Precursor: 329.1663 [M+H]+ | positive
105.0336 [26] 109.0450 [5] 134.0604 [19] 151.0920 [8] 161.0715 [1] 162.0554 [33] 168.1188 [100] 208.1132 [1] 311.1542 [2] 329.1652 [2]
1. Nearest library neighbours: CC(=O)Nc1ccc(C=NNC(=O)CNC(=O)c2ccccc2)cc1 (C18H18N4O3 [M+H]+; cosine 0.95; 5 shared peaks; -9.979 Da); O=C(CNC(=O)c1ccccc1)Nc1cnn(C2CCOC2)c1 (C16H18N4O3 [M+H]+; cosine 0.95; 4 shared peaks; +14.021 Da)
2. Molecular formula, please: C19H21FN2O2
3. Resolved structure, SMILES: CC(CCc1cccc(F)c1)NC(=O)CNC(=O)c1ccccc1
4. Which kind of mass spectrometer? Bruker timsTOF Pro 2
5. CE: 20 eV
6. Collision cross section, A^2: 173.4
